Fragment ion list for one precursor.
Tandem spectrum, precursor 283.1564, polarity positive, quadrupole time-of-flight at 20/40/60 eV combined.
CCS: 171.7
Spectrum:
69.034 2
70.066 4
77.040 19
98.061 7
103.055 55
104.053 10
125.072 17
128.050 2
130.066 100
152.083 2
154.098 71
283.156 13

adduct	[M+H]+
diagnostic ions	77.040 = phenyl, 70.066 = pyrrolinium (proline/pyrrolidine immonium)
formula	C16H18N4O
smiles	Cc1noc(C2CCN(C(C)c3cccc(C#N)c3)C2)n1
